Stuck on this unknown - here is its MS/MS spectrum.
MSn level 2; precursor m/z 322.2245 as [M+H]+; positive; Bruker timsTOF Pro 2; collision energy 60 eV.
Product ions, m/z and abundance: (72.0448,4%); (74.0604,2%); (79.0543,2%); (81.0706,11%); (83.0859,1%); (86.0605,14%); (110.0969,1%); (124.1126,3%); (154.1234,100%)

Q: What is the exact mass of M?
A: 321.2165
Q: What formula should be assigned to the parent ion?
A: C16H28N5O2+
Q: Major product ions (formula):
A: 154.1234 C9H16NO+, 86.0605 C4H8NO+, 81.0706 C6H9+, 72.0448 C3H6NO+
Q: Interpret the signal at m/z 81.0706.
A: C6H9+
Q: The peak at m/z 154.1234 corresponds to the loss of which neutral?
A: C7H12N4O
Q: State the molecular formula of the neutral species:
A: C16H27N5O2
Q: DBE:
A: 6
Q: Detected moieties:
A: tertiary amine; morpholine
Q: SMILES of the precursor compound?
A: n1nnc(CN2CCOC3CCCCC32)n1CC1CCOCC1
